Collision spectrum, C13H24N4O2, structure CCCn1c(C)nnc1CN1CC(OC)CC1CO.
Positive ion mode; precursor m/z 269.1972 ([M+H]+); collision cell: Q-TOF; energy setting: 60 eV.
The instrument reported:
peak_mz = [144.1030,126.1037,126.0932,114.0922,112.0766,100.0770,96.0803,94.0658,86.0605,84.0812,84.0562,83.0496,82.0657,81.0347,80.0503,68.0508]
abundance = [85,13,3,13,52,3,2,19,90,28,100,42,62,2,17,4]
CCS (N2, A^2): 162.0
